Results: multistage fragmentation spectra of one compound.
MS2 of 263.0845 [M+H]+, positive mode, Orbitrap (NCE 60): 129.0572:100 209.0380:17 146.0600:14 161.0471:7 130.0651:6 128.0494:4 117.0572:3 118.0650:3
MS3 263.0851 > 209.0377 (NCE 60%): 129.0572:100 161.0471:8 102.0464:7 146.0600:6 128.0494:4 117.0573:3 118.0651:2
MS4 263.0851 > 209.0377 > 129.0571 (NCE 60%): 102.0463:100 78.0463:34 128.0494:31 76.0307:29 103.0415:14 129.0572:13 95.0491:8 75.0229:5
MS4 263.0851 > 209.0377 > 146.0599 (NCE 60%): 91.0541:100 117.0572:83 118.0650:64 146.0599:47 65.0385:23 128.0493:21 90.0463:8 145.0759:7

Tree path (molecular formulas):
C13H15N2O2S+ -(C4H6)-> C9H9N2O2S+ -(H2NO2S)-> C9H7N+
Formula: C13H14N2O2S
Smiles: O=S(=O)(NCC1CC1)c1ccc2ncccc2c1
